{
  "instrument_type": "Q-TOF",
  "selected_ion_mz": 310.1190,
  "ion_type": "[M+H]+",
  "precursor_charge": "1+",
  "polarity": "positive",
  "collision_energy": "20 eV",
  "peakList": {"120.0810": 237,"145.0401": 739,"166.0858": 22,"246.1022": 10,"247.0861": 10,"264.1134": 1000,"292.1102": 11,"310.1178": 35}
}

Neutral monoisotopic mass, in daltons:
309.1113
Ion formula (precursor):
C17H16N3O3+
Signature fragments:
120.0810 = phenylalanine immonium
Predicted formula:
C17H15N3O3
Index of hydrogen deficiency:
12
Structure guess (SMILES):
O=C(NC(Cc1ccccc1)C(=O)O)c1n[nH]c2ccccc12
